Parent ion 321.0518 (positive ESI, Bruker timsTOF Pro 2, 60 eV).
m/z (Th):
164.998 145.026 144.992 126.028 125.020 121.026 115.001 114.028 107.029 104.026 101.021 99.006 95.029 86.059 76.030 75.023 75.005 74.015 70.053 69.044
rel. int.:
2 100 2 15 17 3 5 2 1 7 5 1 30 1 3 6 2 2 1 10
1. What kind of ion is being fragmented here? [M+H]+
2. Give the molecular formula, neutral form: C12H11F3N2O3S
3. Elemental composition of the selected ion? C12H12F3N2O3S+
4. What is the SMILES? Cc1noc(C)c1NS(=O)(=O)c1ccccc1C(F)(F)F
